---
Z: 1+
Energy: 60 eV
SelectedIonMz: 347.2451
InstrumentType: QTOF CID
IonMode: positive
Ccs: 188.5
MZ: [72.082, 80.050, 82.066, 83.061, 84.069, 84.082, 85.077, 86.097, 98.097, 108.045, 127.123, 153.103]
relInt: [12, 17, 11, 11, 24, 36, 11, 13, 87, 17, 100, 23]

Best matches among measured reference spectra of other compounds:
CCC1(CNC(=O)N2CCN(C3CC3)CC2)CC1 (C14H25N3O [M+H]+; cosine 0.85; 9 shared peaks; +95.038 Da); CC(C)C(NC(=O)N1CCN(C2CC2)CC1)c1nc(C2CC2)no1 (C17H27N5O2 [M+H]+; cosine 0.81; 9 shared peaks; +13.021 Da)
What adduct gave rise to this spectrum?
[M+H]+
Candidate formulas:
C17H35N2O3P (-2.0 ppm), C19H30N4O2 (+2.7 ppm), C9H28F2N10O2 (+3.9 ppm), C14H31ClN8 (+5.2 ppm), C16H34N4O2S (-7.0 ppm); 16 CHNOPSFCl formulas within 10 ppm
State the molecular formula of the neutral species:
C19H30N4O2
Fragment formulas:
153.103 C8H13N2O+, 127.123 C7H15N2+, 98.097 C6H12N+, 84.082 C5H10N+, 84.069 C4H8N2+
Substructures:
tertiary amine; urea; piperidine; piperazine; furan
Putative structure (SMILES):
O=C(NCC(c1ccco1)N1CCCCC1)N1CCN(C2CC2)CC1
